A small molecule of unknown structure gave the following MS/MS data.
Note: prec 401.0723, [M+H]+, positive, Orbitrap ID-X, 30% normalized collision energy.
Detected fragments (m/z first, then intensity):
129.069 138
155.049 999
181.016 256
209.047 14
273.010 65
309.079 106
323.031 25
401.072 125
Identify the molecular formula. C20H17ClN2O3S. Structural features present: amide, aniline nitrogen, sulfonamide, benzene ring, aryl chloride. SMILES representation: O=C(Nc1ccc(Cl)c(N2CCCS2(=O)=O)c1)c1cccc2ccccc12.
